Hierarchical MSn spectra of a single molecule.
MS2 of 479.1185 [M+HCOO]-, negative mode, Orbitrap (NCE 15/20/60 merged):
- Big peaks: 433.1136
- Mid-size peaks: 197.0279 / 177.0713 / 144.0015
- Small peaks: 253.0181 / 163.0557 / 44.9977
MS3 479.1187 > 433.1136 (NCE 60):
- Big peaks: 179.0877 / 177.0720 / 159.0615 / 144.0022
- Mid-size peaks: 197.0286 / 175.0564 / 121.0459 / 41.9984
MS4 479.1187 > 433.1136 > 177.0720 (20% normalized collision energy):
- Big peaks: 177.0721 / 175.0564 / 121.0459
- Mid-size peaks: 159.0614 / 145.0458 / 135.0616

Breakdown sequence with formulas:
C23H22ClF2N2O5- -(CH2O2)-> C22H20ClF2N2O3- -(C11H10ClFN2O2)-> C11H10FO-
1. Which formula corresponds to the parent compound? C22H21ClF2N2O3
2. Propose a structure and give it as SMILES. O=C1C(NC(=O)C2(c3ccc(F)cc3)CCOCC2)CCN1c1ccc(Cl)c(F)c1
